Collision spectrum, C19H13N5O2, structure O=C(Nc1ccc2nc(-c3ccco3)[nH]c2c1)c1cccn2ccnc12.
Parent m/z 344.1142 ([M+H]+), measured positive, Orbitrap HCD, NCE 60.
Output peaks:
strong (>30%): 135.055 163.050 198.066 226.062
medium (5-30%): 96.044 117.045 119.060 144.056 156.044 183.056 201.066 326.104
weak (<5%): 90.034 155.061 197.058
